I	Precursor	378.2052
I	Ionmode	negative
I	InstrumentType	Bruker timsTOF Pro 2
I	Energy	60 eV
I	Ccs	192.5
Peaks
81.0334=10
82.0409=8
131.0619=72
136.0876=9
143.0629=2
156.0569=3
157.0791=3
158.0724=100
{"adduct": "[M-H]-", "formula": "C20H25N7O", "smiles": "CCNC(=O)Nc1c[nH]nc1C1CCCN(c2ncnc3ccc(C)cc23)C1"}
